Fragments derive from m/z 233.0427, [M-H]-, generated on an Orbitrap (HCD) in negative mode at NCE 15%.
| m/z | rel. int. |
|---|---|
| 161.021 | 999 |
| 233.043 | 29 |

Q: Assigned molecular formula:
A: C10H9F3O3
Q: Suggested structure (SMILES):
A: CC(Oc1ccccc1C(F)(F)F)C(=O)O
